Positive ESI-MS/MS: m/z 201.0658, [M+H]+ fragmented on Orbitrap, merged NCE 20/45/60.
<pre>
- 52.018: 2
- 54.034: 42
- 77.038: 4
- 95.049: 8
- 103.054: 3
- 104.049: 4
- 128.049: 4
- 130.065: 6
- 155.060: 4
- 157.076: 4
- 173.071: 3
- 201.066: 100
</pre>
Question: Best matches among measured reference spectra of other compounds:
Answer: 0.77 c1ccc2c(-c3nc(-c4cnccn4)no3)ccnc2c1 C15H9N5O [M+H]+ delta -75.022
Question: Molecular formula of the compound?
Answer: C11H8N2O2
Question: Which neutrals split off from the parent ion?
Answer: CO2 (carbon dioxide) to 157.076; CH2O2 (formic acid (or H2O + CO)) to 155.060
Question: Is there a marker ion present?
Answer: 77.038 = phenyl
Question: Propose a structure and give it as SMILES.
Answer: n1cc(C(=O)O)cc(-c2ccccc2)n1
